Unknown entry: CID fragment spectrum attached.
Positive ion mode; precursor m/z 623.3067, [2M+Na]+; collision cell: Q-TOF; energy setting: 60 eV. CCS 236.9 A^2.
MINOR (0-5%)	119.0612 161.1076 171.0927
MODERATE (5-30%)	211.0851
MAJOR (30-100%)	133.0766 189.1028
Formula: C16H20N4O2
Smiles: CCCc1nc(CN2CC(C)C(=O)Nc3ccccc32)no1
Name: 3-methyl-5-[(5-propyl-1,2,4-oxadiazol-3-yl)methyl]-2,3,4,5-tetrahydro-1H-1,5-benzodiazepin-2-one
